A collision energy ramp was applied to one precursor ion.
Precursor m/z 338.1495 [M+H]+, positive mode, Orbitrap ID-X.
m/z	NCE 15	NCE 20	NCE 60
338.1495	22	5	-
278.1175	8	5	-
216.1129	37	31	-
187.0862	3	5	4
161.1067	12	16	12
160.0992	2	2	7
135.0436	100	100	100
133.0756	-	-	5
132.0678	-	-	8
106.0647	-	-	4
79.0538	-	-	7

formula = C19H19N3O3
smiles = CCn1cc(NC(=O)NCc2ccc3c(c2)OCO3)c2ccccc21
